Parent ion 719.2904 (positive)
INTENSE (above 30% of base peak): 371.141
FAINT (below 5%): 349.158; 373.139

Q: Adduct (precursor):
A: [2M+Na]+
Q: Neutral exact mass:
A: 348.1508
Q: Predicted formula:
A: C18H24N2O3S
Q: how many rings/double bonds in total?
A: 8
Q: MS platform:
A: Bruker timsTOF Pro 2
Q: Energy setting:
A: 20 eV
Q: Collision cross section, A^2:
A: 255.3
